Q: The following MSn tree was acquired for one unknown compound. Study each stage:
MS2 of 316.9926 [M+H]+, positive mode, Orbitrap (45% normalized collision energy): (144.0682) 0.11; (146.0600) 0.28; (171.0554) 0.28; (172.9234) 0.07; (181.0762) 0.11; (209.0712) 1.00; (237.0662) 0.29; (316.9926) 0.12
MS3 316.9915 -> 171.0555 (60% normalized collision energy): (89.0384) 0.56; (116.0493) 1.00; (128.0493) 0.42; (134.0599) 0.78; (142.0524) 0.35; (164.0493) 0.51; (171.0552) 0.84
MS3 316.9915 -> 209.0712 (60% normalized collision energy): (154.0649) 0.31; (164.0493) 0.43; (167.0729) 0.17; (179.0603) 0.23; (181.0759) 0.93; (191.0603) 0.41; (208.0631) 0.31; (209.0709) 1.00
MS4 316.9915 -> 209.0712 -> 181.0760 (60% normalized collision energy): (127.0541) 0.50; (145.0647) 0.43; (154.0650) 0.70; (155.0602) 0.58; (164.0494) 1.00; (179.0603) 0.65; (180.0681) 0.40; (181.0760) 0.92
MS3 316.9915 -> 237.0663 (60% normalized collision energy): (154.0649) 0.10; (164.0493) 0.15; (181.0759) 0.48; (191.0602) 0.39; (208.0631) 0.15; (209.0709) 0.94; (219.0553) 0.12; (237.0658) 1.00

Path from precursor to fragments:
C14H10BrN2O2+ -(C4H3BrO)-> C10H7N2O+
C14H10BrN2O2+ -(CHBrO)-> C13H9N2O+ -(CO)-> C12H9N2+
C14H10BrN2O2+ -(BrH)-> C14H9N2O2+
{"formula": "C14H9BrN2O2", "name": "5-bromo-N-(5-quinolinyl)-2-furamide", "smiles": "O=C(Nc1cccc2ncccc12)c1ccc(Br)o1"}
